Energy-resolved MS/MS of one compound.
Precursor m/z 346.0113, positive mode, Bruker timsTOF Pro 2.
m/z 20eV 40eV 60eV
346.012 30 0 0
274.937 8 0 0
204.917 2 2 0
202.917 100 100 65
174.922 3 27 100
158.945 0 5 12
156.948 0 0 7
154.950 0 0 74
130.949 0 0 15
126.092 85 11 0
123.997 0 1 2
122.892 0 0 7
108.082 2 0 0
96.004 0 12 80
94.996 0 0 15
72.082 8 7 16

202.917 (C6H4BrOS+) is most intense at low collision energy but is overtaken by 174.922 (C5H4BrS+) at high collision energy.
- How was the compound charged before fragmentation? [M+H]+
- Which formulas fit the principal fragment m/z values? 202.917 C6H4BrOS+, 174.922 C5H4BrS+, 154.950 C6H4Br+, 126.092 C7H12NO+, 96.004 C5H4S+, 94.996 C5H3S+, 72.082 C4H10N+
- Molecular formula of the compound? C13H16BrNO3S
- Best-matching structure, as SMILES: C=C(C)CNC(=O)CCS(=O)(=O)c1cccc(Br)c1
